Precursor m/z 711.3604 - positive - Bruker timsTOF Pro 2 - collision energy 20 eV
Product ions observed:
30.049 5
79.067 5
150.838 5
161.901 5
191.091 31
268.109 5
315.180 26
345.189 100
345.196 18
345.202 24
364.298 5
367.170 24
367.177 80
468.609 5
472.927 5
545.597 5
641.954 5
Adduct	[2M+Na]+
Formula	C18H24N4O3
Smiles	CC(C)C1OCCCC1C(=O)N(C)Cc1nc(-c2cccnc2)no1
